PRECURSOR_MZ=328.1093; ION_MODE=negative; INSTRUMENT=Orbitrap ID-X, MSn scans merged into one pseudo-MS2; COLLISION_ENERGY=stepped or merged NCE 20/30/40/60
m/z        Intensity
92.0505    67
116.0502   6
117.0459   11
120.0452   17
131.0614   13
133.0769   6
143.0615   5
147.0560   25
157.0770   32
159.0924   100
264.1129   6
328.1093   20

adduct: [M-H]-
formula: C17H16FN3O3
smiles: O=C(O)c1ncccc1C(=O)N1CCN(c2ccccc2F)CC1
